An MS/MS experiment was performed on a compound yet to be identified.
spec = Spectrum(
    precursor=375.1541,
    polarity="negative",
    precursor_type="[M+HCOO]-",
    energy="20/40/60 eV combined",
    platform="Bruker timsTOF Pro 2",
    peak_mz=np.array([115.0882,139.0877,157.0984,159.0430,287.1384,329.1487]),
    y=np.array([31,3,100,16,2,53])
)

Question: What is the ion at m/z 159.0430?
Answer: C8H6F3-
Question: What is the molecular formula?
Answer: C16H21F3N2O2
Question: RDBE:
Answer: 6
Question: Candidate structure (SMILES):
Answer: CC(=O)NC(C(=O)NCCc1ccc(C(F)(F)F)cc1)C(C)C
